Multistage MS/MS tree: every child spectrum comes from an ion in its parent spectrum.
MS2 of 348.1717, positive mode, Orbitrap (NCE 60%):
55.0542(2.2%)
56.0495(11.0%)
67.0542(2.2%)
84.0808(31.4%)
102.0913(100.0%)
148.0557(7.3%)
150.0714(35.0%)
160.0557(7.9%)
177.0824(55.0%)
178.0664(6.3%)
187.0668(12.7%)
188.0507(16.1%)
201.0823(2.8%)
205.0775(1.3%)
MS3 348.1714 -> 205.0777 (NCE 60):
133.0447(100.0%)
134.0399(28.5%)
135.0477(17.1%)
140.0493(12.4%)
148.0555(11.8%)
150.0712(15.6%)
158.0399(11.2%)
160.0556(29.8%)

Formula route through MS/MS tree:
C18H23FN3O3+ -(C7H13NO2)-> C11H10FN2O+
Q: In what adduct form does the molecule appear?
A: [M+H]+
Q: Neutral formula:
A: C18H22FN3O3
Q: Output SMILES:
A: N1(C(=O)C(Cc2c[nH]c3cc(F)ccc23)NC(C)=O)CCC(CO)C1
